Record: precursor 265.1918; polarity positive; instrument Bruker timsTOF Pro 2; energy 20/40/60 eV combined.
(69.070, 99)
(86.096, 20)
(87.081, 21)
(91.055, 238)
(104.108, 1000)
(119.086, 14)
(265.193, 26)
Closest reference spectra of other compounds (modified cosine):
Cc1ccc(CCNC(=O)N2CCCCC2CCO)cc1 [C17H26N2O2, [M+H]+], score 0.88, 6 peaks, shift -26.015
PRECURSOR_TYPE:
[M+H]+
Monoisotopic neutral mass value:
264.1838
Formulas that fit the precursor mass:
C12H25FN2O3 (-1.5 ppm), C15H24N2O2 (+2.8 ppm), C10H25ClN6 (+6.1 ppm), C8H21FN8O (+8.7 ppm), C12H28N2O2S (-9.9 ppm); 8 CHNOPSFCl formulas within 10 ppm
MolecularFormula:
C15H24N2O2
Identify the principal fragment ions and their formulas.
104.108 C5H14NO+, 91.055 C7H7+, 69.070 C5H9+
Proposed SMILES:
C(NC(=O)NC(CO)C(C)C)C(C)c1ccccc1
